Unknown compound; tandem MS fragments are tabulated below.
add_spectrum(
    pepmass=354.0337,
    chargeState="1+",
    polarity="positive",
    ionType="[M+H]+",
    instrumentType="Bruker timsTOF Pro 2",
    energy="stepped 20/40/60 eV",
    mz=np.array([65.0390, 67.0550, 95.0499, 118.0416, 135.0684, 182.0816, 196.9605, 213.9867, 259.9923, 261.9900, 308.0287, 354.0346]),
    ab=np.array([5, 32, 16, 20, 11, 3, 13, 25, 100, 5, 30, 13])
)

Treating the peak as [M+H]+ leaves a neutral of 354.0337 - 1.0073 = 353.0264 Da.
Elemental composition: C15H16BrNO4, +0.4 ppm, RDBE 8.
Product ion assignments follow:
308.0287 C14H15BrNO2+, loss of formic acid (or H2O + CO) (CH2O2)
259.9923 C9H11BrNO3+, loss of C6H6O
213.9867 C8H9BrNO+, loss of C7H8O3
196.9605 C8H6BrO+, loss of C7H11NO3
118.0416 C8H6O+, loss of C7H11BrNO3
95.0499 C6H7O+, loss of C9H10BrNO3
67.0550 C5H7+, loss of C10H10BrNO4
Substructures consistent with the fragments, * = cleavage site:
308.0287 *C(CNC(=O)C1CC=CC1)Oc1ccc(Br)cc1
259.9923 *NCC(Oc1ccc(Br)cc1)C(=O)O
213.9867 *NCC(*)Oc1ccc(Br)cc1
196.9605 *CC(*)Oc1ccc(Br)cc1
With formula C15H16BrNO4, the structure that explains the spectrum is O=C(NCC(Oc1ccc(Br)cc1)C(=O)O)C1CC=CC1.
Note: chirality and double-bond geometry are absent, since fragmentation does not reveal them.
